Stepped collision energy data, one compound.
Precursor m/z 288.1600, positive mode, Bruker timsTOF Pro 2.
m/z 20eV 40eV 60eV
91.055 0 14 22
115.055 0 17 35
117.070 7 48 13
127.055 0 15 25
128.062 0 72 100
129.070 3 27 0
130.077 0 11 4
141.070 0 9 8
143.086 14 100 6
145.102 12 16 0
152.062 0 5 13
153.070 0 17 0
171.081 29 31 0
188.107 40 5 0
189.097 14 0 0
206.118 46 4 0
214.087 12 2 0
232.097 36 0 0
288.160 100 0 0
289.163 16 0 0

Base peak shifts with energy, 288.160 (C17H22NO3+) first, then 128.062 (C10H8+) at the top of the ramp.
1. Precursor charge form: [M+H]+
2. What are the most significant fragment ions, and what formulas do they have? 232.097 C13H14NO3+, 214.087 C13H12NO2+, 206.118 C12H16NO2+, 188.107 C12H14NO+, 171.081 C12H11O+, 153.070 C12H9+, 152.062 C12H8+, 145.102 C11H13+
3. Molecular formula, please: C17H21NO3
4. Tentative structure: O=C(O)c1ccccc1C1CCN(C(=O)CC2CC2)CC1
5. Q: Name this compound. 2-[1-(2-cyclopropylacetyl)piperidin-4-yl]benzoic acid
